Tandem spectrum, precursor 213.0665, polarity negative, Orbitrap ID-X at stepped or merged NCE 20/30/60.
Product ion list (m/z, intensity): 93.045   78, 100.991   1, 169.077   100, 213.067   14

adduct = [M-H]-
neutral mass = 214.0742
formula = C12H10N2O2
precursor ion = C12H9N2O2-
fragments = 169.077 C11H9N2-, 93.045 C5H5N2-
neutral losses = CO2 (carbon dioxide) to 169.077
smiles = O=C(O)c1cccc(Nc2ccncc2)c1
name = 3-[(pyridin-4-yl)amino]benzoic acid
